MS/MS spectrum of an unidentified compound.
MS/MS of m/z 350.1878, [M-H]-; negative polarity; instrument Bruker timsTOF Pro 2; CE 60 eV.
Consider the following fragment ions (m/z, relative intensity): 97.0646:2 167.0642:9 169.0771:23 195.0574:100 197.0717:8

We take [M-H]-, so the intact neutral weighs 350.1878 + 1.0073 = 351.1951 Da.
Elemental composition C21H25N3O2 (+1.1 ppm, RDBE 11), picked from 32 formulas within 10 ppm.
Fragment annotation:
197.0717 C12H9N2O-, loss of C9H15NO
195.0574 C12H7N2O-, loss of C9H17NO
169.0771 C11H9N2-, loss of C10H15NO2
167.0642 C11H7N2-, loss of C10H17NO2
Fragment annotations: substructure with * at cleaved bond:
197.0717 *C(=O)Nc1ccnc(-c2ccccc2)c1
195.0574 *C(=O)Nc1ccnc(-c2ccccc2)c1
169.0771 *Nc1ccnc(-c2ccccc2)c1
167.0642 *Nc1ccnc(-c2ccccc2)c1
ID: O=C(Nc1ccnc(-c2ccccc2)c1)N1CCCC2(CCOCC2)C1  FORMULA: C21H25N3O2
